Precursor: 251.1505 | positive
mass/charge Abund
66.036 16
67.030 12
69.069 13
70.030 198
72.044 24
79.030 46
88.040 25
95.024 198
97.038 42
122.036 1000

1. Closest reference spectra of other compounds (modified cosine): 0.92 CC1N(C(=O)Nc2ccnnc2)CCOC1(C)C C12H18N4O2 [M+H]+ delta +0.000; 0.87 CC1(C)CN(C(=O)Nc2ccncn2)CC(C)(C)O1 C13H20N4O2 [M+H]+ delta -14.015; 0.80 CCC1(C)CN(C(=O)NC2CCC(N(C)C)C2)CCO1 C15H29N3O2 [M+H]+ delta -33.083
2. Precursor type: [M+H]+
3. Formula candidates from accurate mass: C12H18N4O2 (+1.0 ppm), C12H26OS2 (+2.9 ppm), C7H19ClN8 (+4.4 ppm), C11H23ClN2O2 (-6.3 ppm), C11H22O6 (+6.3 ppm); 7 CHNOPSFCl formulas within 10 ppm
4. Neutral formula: C12H18N4O2
5. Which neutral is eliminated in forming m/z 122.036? C7H15NO
6. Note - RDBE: 6
7. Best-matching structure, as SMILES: CC(C)C1CN(C(=O)Nc2ccnnc2)CCO1
8. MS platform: Bruker timsTOF Pro 2
9. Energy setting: 60 eV
10. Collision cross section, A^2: 165.0
